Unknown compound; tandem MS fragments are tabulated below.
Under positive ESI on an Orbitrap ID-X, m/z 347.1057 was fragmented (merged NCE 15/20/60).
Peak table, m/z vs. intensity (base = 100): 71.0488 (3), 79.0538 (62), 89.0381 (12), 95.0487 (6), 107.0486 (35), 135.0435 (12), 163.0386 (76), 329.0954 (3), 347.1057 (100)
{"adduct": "[M+H]+", "formula": "C17H18N2O4S", "smiles": "O=C(O)Cc1cccc(C(=O)Nc2ncc(CC3CCCO3)s2)c1"}
